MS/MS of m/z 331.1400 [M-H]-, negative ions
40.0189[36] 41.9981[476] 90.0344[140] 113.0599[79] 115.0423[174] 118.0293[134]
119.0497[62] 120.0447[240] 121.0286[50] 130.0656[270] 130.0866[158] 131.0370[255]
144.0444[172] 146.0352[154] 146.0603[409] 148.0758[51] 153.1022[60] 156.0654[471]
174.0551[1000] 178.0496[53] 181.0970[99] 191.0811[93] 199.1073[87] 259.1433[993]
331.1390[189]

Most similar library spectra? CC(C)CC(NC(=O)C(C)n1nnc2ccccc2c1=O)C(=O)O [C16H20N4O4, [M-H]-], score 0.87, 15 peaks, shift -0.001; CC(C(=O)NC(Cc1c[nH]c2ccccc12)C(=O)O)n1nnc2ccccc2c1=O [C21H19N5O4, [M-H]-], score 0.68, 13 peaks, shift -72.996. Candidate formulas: C10H21N8O3P (-0.4 ppm), C14H22F2N4OS (-2.9 ppm), C16H20N4O4 (-3.5 ppm), C9H25N4O7P (+3.6 ppm), C16H25FO4S (+4.6 ppm); 25 CHNOPSFCl formulas within 5 ppm. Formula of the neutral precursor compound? C16H20N4O4. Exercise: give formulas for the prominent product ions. 146.0352 C7H4N3O-; 130.0866 C6H12NO2-; 120.0447 C7H6NO-; 113.0599 C6H9O2-; 41.9981 CNO-. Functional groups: carboxylic acid; amide; benzene ring. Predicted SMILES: CCC(C)C(NC(=O)C(C)n1nnc2ccccc2c1=O)C(=O)O. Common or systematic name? EiM07-17605. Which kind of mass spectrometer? Orbitrap ID-X, MSn scans merged into one pseudo-MS2. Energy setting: merged NCE 20/30/40/60.
